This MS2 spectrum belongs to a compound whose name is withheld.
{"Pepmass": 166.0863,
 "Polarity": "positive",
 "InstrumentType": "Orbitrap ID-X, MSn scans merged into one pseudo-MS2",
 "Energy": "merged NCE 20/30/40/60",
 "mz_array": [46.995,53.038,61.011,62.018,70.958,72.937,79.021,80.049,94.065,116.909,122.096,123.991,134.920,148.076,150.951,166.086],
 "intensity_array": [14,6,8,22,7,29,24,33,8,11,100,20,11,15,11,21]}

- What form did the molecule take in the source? [M+H]+
- Elemental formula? C9H11NO2
- Output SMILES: O=C(O)c1ccn2c1CCCC2
